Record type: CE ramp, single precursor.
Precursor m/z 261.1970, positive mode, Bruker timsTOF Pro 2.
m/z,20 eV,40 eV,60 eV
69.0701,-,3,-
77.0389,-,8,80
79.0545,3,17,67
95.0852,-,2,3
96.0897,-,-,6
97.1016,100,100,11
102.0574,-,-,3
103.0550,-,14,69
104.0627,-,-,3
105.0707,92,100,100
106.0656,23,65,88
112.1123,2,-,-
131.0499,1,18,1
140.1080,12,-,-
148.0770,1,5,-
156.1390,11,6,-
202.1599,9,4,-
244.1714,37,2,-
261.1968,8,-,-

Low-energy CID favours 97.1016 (C7H13+), whereas high-energy CID favours 105.0707 (C8H9+).
What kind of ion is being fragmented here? [M+H]+
Peak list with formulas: 244.1714 C16H22NO+, 156.1390 C9H18NO+, 140.1080 C8H14NO+, 131.0499 C9H7O+, 106.0656 C7H8N+, 105.0707 C8H9+, 103.0550 C8H7+, 97.1016 C7H13+
What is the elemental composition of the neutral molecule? C16H24N2O
Top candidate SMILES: NC(CC(=O)NCC1CCCCC1)c1ccccc1
